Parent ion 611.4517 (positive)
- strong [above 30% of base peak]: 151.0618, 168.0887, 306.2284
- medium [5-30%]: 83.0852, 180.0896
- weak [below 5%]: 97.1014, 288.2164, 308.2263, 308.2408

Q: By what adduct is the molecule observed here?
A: [2M+H]+
Q: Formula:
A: C16H27N5O
Q: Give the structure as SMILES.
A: CCCC1(CCC)CCCN1C(=O)c1nc2n(n1)CCCN2
Q: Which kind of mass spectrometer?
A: Bruker timsTOF Pro 2
Q: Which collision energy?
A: 60 eV
Q: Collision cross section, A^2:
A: 256.2
